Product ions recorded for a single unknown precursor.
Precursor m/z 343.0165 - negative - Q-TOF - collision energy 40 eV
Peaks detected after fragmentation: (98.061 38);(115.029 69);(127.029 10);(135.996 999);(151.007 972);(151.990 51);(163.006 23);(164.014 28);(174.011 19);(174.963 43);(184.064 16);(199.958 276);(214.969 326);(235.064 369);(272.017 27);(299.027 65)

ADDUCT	[M-H]-
FORMULA	C13H13ClN2O5S
SMILES	COC1(C(=O)O)CCN(S(=O)(=O)c2cc(Cl)ccc2C#N)C1
